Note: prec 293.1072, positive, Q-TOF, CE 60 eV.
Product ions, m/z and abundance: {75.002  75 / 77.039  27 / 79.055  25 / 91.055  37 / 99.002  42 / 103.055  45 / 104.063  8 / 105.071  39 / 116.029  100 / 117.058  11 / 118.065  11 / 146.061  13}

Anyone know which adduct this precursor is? [M+H]+
Molecule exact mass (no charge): 292.0994
Precursor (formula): C13H17N4O2S+
Fragmentation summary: 116.029 C3H6N3S+; 103.055 C8H7+; 99.002 C3H3N2S+
Determine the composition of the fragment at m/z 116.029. C3H6N3S+
Which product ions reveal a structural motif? 91.055 = benzyl/tropylium; 77.039 = phenyl
Which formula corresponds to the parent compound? C13H16N4O2S
How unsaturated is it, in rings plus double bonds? 8
Which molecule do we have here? 1-{[3-(methoxymethyl)phenyl]methyl}-3-(5-methyl-1,3,4-thiadiazol-2-yl)urea
Deduced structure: COCc1cccc(CNC(=O)Nc2nnc(C)s2)c1
